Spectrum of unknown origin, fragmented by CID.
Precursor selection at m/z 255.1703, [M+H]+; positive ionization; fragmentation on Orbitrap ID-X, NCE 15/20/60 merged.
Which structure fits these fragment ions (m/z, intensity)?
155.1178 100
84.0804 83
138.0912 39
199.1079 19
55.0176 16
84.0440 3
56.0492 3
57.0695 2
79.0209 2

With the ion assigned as [M+H]+, the free molecule has mass 255.1703 - 1.0073 = 254.1630.
Q: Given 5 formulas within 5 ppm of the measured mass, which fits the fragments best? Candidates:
C13H22N2O3 -0.1 ppm, 99%
C11H24F2N2S +0.8 ppm, 40%
C7H23N6O2P +4.0 ppm, 48%
m/z 155.1178 fits C8H15N2O+ from C13H22N2O3 but has no sub-formula in C7H23N6O2P.
In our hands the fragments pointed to C13H22N2O3: -0.1 ppm, RDBE 4.
Annotated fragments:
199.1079 C9H15N2O3+, loss of butene (C4H8)
155.1178 C8H15N2O+, loss of a Boc group, as isobutene + CO2 (C5H8O2)
138.0912 C8H12NO+, loss of C5H11NO2
84.0804 C5H10N+, loss of C8H13NO3; tetrahydropyridinium (piperidine type)
84.0440 C4H6NO+, loss of C9H17NO2
55.0176 C3H3O+, loss of C10H20N2O2
Fragment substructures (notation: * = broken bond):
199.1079 *OC(=O)NC1CCCN(C(=O)C=C)C1
155.1178 *NC1CCCN(C(=O)C=C)C1
138.0912 *C1CCCN(C(=O)C=C)C1
84.0804 *C1CCCN(*)C1
This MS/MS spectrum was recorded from C=CC(=O)N1CCCC(NC(=O)OC(C)(C)C)C1, which has the formula C13H22N2O3.
